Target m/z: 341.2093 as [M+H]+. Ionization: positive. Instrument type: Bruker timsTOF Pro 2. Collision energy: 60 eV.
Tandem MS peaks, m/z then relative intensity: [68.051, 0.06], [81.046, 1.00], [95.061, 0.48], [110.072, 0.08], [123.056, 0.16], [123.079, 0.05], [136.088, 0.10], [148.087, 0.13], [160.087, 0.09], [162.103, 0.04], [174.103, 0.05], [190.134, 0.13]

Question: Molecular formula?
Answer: C18H24N6O
Question: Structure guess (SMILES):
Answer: O=C(CCc1c[nH]cn1)N1CC(c2nc(C3CC3)n[nH]2)C(C2CC2)C1
